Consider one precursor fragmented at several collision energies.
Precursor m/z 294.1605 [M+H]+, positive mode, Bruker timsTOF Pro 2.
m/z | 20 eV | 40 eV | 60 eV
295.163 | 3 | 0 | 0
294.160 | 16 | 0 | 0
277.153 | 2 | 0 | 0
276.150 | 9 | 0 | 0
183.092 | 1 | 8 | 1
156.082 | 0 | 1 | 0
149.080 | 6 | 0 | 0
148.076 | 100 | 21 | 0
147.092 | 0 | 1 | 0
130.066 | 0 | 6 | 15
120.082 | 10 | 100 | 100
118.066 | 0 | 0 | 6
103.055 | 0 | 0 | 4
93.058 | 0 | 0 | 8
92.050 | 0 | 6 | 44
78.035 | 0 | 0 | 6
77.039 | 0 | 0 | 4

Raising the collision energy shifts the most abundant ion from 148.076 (C9H10NO+) to 120.082 (C8H10N+).
fragments: 148.076 C9H10NO+, 130.066 C9H8N+, 120.082 C8H10N+, 92.050 C6H6N+
formula: C18H19N3O
smiles: Cc1[nH]c2ccccc2c1NC(=O)CCCc1ccccn1
name: N-(2-methyl-1H-indol-3-yl)-4-(pyridin-2-yl)butanamide
